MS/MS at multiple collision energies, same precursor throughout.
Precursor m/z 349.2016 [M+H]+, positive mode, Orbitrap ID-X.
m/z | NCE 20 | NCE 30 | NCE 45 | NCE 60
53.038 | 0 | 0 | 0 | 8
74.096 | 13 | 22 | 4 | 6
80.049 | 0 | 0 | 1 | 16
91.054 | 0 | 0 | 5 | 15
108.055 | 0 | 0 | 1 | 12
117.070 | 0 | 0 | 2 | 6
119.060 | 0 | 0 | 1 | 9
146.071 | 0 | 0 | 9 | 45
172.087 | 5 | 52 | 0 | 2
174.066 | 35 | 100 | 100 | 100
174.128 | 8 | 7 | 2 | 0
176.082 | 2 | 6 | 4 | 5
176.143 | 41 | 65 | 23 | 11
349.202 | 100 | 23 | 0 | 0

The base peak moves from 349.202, C21H25N4O+, at the lowest energy to 174.066, C9H8N3O+, at the highest.
Suggest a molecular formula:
C21H24N4O
Suggested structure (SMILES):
Cc1nc2ccnn2c(C)c1C(=O)N1CCCC(c2ccccc2)CC1
